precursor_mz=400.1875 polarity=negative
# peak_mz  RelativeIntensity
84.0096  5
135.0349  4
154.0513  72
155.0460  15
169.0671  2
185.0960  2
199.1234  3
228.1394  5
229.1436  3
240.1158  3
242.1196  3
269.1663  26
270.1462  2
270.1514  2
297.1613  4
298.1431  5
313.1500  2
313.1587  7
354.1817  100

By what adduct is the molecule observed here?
[M+HCOO]-
Which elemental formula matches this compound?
C20H25N3O3
What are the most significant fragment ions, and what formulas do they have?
354.1817 C20H24N3O3-; 228.1394 C15H18NO-; 84.0096 C3H2NO2-
Parent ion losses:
CH2O2 (formic acid from the adduct) to 354.1817
Proposed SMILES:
Cc1noc(C2CC(O)CN2C(=O)CC=Cc2ccc(C(C)C)cc2)n1
Instrument:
Bruker timsTOF Pro 2
CE:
20/40/60 eV combined
CCS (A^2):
210.6
